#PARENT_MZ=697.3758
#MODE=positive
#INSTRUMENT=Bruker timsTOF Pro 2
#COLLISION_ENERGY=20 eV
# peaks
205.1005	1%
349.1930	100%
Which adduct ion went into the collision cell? [2M+H]+. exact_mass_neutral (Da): 348.1838. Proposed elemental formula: C22H24N2O2. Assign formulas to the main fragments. 349.1930 C22H25N2O2+. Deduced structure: O=C(N)c1ccc(C(=O)N(C2CC2)C2CC(c3ccccc3C)C2)cc1.
